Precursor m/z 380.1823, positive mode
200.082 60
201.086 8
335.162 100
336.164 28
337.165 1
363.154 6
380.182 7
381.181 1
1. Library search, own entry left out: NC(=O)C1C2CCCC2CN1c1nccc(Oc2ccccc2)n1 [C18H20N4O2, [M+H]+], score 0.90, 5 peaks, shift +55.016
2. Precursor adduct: [M+H]+
3. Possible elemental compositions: C18H31ClFNO2S (+0.6 ppm), C19H21N7O2 (-1.7 ppm), C17H30ClNO6 (-3.0 ppm), C13H26ClF4N5O (-3.1 ppm), C14H27ClFN7S (+7.7 ppm); 75 CHNOPSFCl formulas within 10 ppm
4. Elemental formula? C19H21N7O2
5. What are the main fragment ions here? 363.154 C19H19N6O2+, 335.162 C18H19N6O+, 200.082 C11H10N3O+
6. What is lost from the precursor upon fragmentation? H3N (ammonia) to 363.154; CH3NO (formamide (or NH3 + CO)) to 335.162
7. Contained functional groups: amide; benzene ring; pyrazole
8. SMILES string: CCc1nc(-c2ccc(C(=O)N3CCc4c(cnn4C)C3C(N)=O)cc2)n[nH]1
9. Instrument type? Bruker timsTOF Pro 2
10. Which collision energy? 20 eV
11. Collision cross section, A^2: 204.2
